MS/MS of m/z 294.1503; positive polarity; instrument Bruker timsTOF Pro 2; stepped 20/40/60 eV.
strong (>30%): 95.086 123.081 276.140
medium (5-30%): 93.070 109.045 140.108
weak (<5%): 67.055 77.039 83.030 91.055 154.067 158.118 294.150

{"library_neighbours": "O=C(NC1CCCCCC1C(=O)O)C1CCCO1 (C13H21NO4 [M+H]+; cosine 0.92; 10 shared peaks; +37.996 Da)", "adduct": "[M+H]+", "candidate_formulas": "C16H20FNO3 (+1.0 ppm), C9H20FN7OS (-1.3 ppm), C11H21ClFN5O (+3.9 ppm), C11H20F5NO2 (+5.5 ppm), C9H23N7S2 (-8.9 ppm); 18 CHNOPSFCl formulas within 10 ppm", "formula": "C16H20FNO3", "fragments": "276.140 C16H19FNO2+, 140.108 C8H14NO+, 123.081 C8H11O+, 109.045 C7H6F+, 95.086 C7H11+", "diagnostic_ions": "109.045 = fluorobenzyl", "smiles": "c1(CC(=O)NC2CCCCCC2C(=O)O)ccc(F)cc1"}
